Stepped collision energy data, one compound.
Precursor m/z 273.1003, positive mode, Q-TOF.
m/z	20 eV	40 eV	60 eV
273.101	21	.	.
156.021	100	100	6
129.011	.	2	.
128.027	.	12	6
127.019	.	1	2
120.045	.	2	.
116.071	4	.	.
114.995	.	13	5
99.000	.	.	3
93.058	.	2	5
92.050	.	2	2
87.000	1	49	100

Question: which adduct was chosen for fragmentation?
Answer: [M+H]+
Question: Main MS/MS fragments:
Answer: 156.021 C7H7ClNO+, 128.027 C6H7ClN+
Question: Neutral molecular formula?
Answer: C12H17ClN2O3
Question: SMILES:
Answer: COc1ncc(CN2CC(O)CC2CO)cc1Cl
